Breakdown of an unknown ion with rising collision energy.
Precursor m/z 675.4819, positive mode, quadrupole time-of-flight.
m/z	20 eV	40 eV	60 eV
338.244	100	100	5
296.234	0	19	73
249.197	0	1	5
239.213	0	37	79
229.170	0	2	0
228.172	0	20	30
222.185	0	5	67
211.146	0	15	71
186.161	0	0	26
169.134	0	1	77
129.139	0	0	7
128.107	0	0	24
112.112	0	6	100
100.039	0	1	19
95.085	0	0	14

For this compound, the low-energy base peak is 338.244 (C18H32N3O3+) and the high-energy base peak is 112.112 (C7H14N+).
Q: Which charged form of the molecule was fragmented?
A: [2M+H]+
Q: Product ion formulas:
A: 338.244 C18H32N3O3+; 296.234 C16H30N3O2+; 239.213 C14H27N2O+; 228.172 C11H22N3O2+; 222.185 C14H24NO+; 211.146 C11H19N2O2+; 186.161 C9H20N3O+; 169.134 C9H17N2O+
Q: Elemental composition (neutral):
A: C18H31N3O3
Q: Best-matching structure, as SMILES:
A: C1(CNC(=O)CNC(C)=O)CCC(NC(=O)CC2CCCC2)CC1
Q: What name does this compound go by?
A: 2-acetamido-N-{[(1r,4r)-4-(2-cyclopentylacetamido)cyclohexyl]methyl}acetamide
